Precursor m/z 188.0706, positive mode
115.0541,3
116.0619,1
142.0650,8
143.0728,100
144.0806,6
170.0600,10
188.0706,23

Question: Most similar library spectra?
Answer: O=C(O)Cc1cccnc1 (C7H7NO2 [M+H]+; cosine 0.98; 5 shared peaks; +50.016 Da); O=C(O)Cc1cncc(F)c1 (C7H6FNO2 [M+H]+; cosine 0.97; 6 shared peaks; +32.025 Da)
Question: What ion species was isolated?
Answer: [M+H]+
Question: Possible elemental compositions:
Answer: C11H9NO2 (0.0 ppm), C6H10ClN5 (+4.5 ppm), C6H12F3NS (-5.0 ppm)
Question: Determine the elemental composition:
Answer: C11H9NO2
Question: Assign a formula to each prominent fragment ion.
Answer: 170.0600 C11H8NO+; 144.0806 C10H10N+; 143.0728 C10H9N+; 142.0650 C10H8N+
Question: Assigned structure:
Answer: O=C(O)Cc1cncc2ccccc12
Question: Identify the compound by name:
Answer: 2-(isoquinolin-4-yl)acetic acid
Question: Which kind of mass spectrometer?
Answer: Orbitrap ID-X
Question: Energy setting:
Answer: 45% (normalized)
